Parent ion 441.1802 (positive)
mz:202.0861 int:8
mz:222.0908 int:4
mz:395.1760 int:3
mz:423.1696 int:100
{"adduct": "[M+H]+", "candidate_formulas": "C15H30ClF4N4O2P (-0.4 ppm), C19H25F5N2O4 (-1.2 ppm), C27H24N2O4 (-1.6 ppm), C22H27F3N2O2S (-3.7 ppm), C23H20N8O2 (+4.5 ppm); 103 CHNOPSFCl formulas within 5 ppm", "formula": "C27H24N2O4", "fragments": "423.1696 C27H23N2O3+; 222.0908 C15H12NO+; 202.0861 C12H12NO2+", "groups": "lactam; alcohol; methoxy; benzene ring", "smiles": "COc1ccc(-c2nc(CN3C(=O)C(O)(c4ccc(C)cc4)c4ccccc43)c(C)o2)cc1", "instrument": "Orbitrap ID-X", "collision_energy": "NCE 15"}
